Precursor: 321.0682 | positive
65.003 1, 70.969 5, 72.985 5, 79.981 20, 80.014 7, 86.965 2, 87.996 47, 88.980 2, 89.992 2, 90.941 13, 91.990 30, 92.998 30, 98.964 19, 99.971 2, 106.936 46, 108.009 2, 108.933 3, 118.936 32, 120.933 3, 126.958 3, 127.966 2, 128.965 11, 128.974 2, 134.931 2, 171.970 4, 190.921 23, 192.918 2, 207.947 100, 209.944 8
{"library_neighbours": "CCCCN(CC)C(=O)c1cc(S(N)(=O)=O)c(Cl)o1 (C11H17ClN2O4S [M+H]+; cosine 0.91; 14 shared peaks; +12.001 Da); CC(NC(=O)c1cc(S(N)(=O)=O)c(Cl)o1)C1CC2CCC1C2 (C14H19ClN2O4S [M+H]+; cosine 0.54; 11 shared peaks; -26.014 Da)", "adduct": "[M+H]+", "candidate_formulas": "C10H13F5N2O2S (-2.7 ppm), C12H17ClN2O4S (+3.6 ppm), C18H9F5 (-4.7 ppm), C12H10FN6O2P (+7.0 ppm); 94 CHNOPSFCl formulas within 10 ppm", "formula": "C12H17ClN2O4S", "fragments": "207.947 C5H3ClNO4S+, 190.921 C5ClO4S+, 118.936 C3ClOS+, 92.998 C5HO2+, 79.981 H2NO2S+", "groups": "amide, sulfonamide, pyrrolidine, furan, aryl chloride", "smiles": "CCC1C(C)CCN1C(=O)c1cc(S(N)(=O)=O)c(Cl)o1", "instrument": "Bruker timsTOF Pro 2", "collision_energy": "60 eV", "ccs": "174.1"}
